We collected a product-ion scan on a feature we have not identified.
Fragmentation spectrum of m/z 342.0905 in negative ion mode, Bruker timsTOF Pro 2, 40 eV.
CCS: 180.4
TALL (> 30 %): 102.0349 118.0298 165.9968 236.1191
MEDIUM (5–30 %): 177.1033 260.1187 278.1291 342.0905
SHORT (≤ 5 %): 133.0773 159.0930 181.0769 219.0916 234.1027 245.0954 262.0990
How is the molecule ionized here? [M-H]-. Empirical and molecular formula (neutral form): C17H17N3O3S. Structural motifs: amide, aniline nitrogen, nitrile, sulfonamide, benzene ring. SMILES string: CC(=O)Nc1c(C)ccc(NS(=O)(=O)c2ccc(C#N)cc2)c1C.
